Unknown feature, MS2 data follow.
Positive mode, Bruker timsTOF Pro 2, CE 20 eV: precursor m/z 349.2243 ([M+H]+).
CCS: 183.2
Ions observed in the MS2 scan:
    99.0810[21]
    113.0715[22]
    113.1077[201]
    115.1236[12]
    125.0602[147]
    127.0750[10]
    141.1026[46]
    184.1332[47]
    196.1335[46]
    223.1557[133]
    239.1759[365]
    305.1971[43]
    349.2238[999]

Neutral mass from [M+H]+: 349.2243 - 1.0073 = 348.2170 Da.
How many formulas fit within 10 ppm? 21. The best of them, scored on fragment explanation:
C11H28N10OS +0.6 ppm, 100%
C16H33N2O4P -2.2 ppm, 96%
C18H28N4O3 +2.5 ppm, 100%
C12H29N8O2P +5.5 ppm, 100%
C11H25FN10O2 +7.0 ppm, 100%
Result: C18H28N4O3 (+2.5 ppm, RDBE 7). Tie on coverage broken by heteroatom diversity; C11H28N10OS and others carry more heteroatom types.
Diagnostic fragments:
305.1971 C16H25N4O2+, loss of C2H4O
239.1759 C13H23N2O2+, loss of C5H6N2O
223.1557 C11H19N4O+, loss of C7H10O2
196.1335 C11H18NO2+, loss of C7H11N3O
184.1332 C10H18NO2+, loss of C8H11N3O
141.1026 C7H13N2O+, loss of C11H16N2O2
125.0602 C7H9O2+, loss of C11H20N4O
113.1077 C6H13N2+, loss of C12H16N2O3
Give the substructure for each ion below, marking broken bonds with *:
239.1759 *CN1CCCN(C(=O)C2CCCOC2C)CC1
223.1557 *N1CCCN(Cc2noc(C3CC3)n2)CC1
141.1026 *CN1CCCN(C(*)=O)CC1
125.0602 *C(=O)C1CCCOC1C
The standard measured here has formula C18H28N4O3 and structure CC1OCCCC1C(=O)N1CCCN(Cc2noc(C3CC3)n2)CC1.
